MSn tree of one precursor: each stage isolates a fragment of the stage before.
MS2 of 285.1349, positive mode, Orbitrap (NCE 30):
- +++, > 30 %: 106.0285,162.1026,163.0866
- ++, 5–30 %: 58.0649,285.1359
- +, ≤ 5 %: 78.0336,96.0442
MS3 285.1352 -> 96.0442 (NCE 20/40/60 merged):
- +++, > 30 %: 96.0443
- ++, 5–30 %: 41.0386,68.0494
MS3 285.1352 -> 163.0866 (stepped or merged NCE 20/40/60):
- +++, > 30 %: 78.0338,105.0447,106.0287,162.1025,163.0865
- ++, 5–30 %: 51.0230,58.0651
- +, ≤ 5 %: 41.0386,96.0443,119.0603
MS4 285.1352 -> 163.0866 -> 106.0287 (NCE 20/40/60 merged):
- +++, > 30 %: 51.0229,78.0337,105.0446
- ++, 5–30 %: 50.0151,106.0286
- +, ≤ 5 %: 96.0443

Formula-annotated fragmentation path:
C15H17N4O2+ -(C6H6N2O)-> C9H11N2O+ -(C3H7N)-> C6H4NO+
adduct	[M+H]+
formula	C15H16N4O2
name	Nicaraven
smiles	CC(CNC(=O)c1cccnc1)NC(=O)c1cccnc1
